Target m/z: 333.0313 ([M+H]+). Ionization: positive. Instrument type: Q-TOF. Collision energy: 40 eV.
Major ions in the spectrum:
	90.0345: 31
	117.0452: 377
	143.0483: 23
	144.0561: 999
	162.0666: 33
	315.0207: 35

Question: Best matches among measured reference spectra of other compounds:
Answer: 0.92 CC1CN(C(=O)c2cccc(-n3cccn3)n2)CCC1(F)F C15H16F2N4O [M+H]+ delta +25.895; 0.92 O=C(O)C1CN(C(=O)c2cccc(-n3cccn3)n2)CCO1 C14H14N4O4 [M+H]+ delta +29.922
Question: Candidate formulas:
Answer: C12H13ClN2O5S (+2.0 ppm), C15H10Cl2N4O (+2.6 ppm), C7H6F5N6O2P (+9.1 ppm); 116 CHNOPSFCl formulas within 10 ppm
Question: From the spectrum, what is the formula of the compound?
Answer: C15H10Cl2N4O
Question: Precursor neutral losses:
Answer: H2O (water) to 315.0207
Question: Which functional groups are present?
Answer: amide, benzene ring, pyridine, pyrazole, aryl chloride
Question: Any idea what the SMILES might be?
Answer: O=C(Nc1cc(Cl)ccc1Cl)c1cccc(-n2cccn2)n1
